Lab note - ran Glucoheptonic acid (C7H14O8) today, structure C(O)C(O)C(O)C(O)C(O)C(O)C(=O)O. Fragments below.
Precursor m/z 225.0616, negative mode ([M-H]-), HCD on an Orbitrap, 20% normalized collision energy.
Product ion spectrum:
**abundant (30-100%)** 225.0606 [C7H13O8-]
**less abundant (5-30%)** 59.0133 [C2H3O2-] / 75.0082 [C2H3O3-] / 87.0082 [C3H3O3-] / 89.0238 [C3H5O3-] / 111.0082 [C5H3O3-] / 129.0187 [C5H5O4-] / 207.0500 [C7H11O7-]
